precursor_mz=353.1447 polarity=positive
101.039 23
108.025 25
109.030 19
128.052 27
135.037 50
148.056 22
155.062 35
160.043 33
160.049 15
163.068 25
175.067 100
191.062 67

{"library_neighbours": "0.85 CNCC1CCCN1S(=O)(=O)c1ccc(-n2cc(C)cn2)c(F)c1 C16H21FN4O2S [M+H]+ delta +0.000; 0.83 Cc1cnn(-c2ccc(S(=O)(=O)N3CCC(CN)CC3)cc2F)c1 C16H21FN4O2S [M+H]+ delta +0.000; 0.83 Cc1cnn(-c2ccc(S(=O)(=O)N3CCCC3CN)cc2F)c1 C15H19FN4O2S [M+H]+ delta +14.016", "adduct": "[M+H]+", "formula": "C16H21FN4O2S", "fragments": "175.067 C10H8FN2+; 163.068 C9H8FN2+; 160.043 C6H10NO2S+", "groups": "secondary amine; sulfonamide; benzene ring; piperidine; pyrazole; aryl fluoride", "smiles": "C1CN(S(=O)(=O)c2ccc(-n3cc(C)cn3)c(F)c2)CCC1NC", "name": "1-[3-fluoro-4-(4-methyl-1H-pyrazol-1-yl)benzenesulfonyl]-N-methylpiperidin-4-amine", "instrument": "Bruker timsTOF Pro 2", "collision_energy": "60 eV", "ccs": "184.4"}
